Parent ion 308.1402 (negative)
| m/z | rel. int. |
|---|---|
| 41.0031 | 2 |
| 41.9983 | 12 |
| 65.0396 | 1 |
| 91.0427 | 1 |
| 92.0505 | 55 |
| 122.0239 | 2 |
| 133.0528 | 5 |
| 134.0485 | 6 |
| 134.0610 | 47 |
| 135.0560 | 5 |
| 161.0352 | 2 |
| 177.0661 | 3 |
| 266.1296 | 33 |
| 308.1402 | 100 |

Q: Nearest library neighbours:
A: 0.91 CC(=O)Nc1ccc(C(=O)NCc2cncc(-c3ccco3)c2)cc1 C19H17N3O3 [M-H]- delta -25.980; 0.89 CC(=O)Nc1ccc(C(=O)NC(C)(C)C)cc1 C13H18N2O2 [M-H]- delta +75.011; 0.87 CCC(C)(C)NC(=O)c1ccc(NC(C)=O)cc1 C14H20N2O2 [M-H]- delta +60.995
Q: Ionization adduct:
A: [M-H]-
Q: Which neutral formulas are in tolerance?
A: C10H20F5N3O2 (-0.3 ppm), C18H19N3O2 (-0.8 ppm), C11H19N9S (-3.0 ppm), C15H20FN3O3 (-4.5 ppm); 14 CHNOPSFCl formulas within 5 ppm
Q: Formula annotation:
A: C18H19N3O2
Q: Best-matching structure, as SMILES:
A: O=C(NCc1ccc(C2CC2)nc1)c1ccc(NC(C)=O)cc1
Q: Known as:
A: N-[(6-cyclopropylpyridin-3-yl)methyl]-4-acetamidobenzamide
Q: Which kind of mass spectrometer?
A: Orbitrap ID-X, MSn scans merged into one pseudo-MS2
Q: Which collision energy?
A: stepped or merged NCE 20/40/45/60
